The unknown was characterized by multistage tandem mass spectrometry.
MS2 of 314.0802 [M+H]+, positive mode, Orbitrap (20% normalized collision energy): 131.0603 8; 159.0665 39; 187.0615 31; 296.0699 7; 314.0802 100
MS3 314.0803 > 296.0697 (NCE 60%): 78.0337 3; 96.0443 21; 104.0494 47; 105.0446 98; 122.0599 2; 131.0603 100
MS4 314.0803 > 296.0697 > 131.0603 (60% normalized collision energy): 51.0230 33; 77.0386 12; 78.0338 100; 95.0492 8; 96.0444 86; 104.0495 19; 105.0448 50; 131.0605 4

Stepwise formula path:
C15H13ClN5O+ -(H2O)-> C15H11ClN5+
1. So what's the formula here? C15H12ClN5O
2. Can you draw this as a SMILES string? O=C(Cc1nc(-c2ccccn2)n[nH]1)Nc1ccc(Cl)cc1
